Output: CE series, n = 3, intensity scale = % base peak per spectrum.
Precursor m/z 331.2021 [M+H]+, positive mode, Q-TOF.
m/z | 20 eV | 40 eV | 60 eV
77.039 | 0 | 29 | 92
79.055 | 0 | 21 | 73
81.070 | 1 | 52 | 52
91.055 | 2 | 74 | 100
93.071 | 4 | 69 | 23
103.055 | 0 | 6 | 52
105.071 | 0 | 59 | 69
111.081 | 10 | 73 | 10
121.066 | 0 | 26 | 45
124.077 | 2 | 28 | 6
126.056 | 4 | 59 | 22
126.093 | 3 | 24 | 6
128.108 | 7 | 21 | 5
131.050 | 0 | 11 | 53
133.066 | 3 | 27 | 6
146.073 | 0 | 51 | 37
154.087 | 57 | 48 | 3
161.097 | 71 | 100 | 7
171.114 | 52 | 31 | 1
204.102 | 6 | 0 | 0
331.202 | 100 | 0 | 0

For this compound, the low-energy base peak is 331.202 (C19H27N2O3+) and the high-energy base peak is 91.055 (C7H7+).
Determine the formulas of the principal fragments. 171.114 C8H15N2O2+, 161.097 C11H13O+, 154.087 C8H12NO2+, 146.073 C10H10O+, 133.066 C9H9O+, 131.050 C9H7O+, 128.108 C7H14NO+, 126.093 C7H12NO+. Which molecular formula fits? C19H26N2O3. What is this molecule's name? N-{[1-(2-methoxyphenyl)cyclopropyl]methyl}-2-oxa-7-azaspiro[4.4]nonane-7-carboxamide. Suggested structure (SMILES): COc1ccccc1C1(CNC(=O)N2CCC3(CCOC3)C2)CC1.
